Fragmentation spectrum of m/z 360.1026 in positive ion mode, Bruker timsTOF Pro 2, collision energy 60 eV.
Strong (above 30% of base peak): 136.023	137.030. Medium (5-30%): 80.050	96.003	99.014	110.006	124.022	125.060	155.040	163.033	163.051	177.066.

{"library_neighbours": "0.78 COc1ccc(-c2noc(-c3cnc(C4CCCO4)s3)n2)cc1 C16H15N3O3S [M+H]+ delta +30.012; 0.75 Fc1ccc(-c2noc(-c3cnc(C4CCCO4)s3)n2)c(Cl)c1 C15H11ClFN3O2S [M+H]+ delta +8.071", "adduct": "[M+H]+", "neutral_mass": "359.0940", "formula": "C17H17N3O4S", "precursor_ion": "C17H18N3O4S+", "fragments": "177.066 C9H9N2O2+, 163.051 C8H7N2O2+, 137.030 C7H7NS+, 136.023 C7H6NS+, 125.060 C7H9O2+, 124.022 C6H6NS+, 110.006 C5H4NS+, 96.003 C5H4S+", "smiles": "C1COC(c2ncc(-c3nc(-c4ccc(OC)c(OC)c4)no3)s2)C1", "name": "3-(3,4-dimethoxyphenyl)-5-[2-(oxolan-2-yl)-1,3-thiazol-5-yl]-1,2,4-oxadiazole"}
